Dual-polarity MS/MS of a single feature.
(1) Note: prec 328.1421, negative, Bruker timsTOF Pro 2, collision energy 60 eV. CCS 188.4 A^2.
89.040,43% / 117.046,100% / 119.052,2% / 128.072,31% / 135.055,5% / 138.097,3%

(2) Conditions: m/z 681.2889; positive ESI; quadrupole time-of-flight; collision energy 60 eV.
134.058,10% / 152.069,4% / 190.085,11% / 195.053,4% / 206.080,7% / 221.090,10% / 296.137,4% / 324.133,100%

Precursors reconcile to 329.1494 from 328.1421 as [M-H]-, 329.1498 from 681.2889 as [2M+Na]+.
{"formula": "C16H19N5O3", "fragments": "from the [M-H]- precursor, 128.072 C6H10NO2-", "smiles": "CC(C(=O)N1CCC(C)(C(=O)O)C1)n1nnc(-c2ccccc2)n1", "name": "3-methyl-1-[2-(5-phenyl-2H-1,2,3,4-tetrazol-2-yl)propanoyl]pyrrolidine-3-carboxylic acid"}
